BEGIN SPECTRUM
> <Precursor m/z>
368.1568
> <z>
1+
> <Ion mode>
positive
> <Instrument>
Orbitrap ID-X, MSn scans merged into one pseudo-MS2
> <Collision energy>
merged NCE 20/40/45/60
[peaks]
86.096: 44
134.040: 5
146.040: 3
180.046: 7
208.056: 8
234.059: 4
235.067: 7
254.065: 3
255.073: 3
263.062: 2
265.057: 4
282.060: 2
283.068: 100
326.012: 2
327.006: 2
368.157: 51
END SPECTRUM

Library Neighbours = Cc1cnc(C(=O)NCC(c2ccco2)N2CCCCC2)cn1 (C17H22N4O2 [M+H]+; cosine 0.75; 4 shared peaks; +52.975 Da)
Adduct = [M+H]+
Formula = C21H19F2N3O
Groups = amide, aniline nitrogen, benzene ring, pyridine, piperidine, aryl fluoride
Smiles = O=C(c1cnc2ccc(F)cc2c1Nc1cccc(F)c1)N1CCCCC1
